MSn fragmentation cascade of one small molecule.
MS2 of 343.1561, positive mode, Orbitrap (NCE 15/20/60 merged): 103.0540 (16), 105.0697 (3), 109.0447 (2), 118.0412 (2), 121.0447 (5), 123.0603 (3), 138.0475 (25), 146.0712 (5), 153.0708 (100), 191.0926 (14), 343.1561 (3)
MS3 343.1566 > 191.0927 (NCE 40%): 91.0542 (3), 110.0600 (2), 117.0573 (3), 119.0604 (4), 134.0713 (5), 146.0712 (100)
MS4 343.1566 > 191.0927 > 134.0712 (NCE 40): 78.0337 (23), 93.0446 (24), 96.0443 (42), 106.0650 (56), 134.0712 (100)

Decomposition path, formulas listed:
C18H20FN4O2+ -(C9H9FO)-> C9H11N4O+ -(C2H3NO)-> C7H8N3+
ADDUCT	[M+H]+
FORMULA	C18H19FN4O2
SMILES	COc1ccc(C(C)NC(=O)Cn2nc(C)c3cccnc32)cc1F
